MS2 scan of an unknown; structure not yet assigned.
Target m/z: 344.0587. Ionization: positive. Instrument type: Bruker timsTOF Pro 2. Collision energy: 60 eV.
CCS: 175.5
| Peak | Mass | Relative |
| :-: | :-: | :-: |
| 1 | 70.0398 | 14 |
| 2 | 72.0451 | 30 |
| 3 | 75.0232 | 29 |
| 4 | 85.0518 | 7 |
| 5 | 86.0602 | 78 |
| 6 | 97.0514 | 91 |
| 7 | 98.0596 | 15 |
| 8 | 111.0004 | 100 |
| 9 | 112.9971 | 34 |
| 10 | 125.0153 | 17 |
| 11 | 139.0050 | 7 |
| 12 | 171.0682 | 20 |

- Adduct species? [M+H]+
- Suggest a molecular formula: C12H14ClN5O3S
- Give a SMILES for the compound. CN(C)C(=O)Cn1cnc(NS(=O)(=O)c2ccccc2Cl)n1
